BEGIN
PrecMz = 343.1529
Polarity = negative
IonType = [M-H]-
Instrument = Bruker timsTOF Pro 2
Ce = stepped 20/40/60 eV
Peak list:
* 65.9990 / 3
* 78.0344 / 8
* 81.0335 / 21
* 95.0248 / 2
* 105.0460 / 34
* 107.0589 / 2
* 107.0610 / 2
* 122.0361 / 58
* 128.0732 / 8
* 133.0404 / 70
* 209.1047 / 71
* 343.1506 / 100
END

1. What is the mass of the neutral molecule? 344.1597
2. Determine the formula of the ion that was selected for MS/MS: C16H19N6O3-
3. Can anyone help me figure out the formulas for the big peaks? 209.1047 C9H13N4O2-; 133.0404 C7H5N2O-; 128.0732 C6H10NO2-; 122.0361 C5H4N3O-; 105.0460 C6H5N2-; 81.0335 C5H5O-; 78.0344 C5H4N-
4. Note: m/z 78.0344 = C5H4N-
5. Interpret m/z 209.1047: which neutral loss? C7H6N2O
6. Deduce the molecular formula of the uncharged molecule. C16H20N6O3
7. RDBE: 10
8. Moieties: amide, urea, pyridine, morpholine, pyrazole
9. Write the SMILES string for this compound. O=C(NCc1cccnc1)Nc1cnn(CC(=O)N2CCOCC2)c1
